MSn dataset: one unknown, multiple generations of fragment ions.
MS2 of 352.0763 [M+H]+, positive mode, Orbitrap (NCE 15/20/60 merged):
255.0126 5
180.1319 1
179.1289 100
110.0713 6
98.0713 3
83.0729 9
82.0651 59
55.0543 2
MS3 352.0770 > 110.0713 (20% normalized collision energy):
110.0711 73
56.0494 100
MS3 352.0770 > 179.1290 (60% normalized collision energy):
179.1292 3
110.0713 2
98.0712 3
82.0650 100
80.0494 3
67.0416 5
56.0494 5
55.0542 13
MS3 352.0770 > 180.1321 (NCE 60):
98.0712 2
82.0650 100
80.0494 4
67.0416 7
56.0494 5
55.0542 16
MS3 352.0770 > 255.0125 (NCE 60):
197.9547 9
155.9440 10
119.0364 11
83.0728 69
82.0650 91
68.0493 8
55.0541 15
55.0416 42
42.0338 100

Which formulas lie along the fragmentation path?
C14H19BrN5O+ -(C9H11BrN2O)-> C5H8N3+
C14H19BrN5O+ -(C5H4BrNO)-> C9H15N4+
C14H19BrN5O+ -(C4H7N3)-> C10H12BrN2O+
{"formula": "C14H18BrN5O", "smiles": "Cc1nnc(CN2CCC(Oc3ccncc3Br)C2)n1C"}
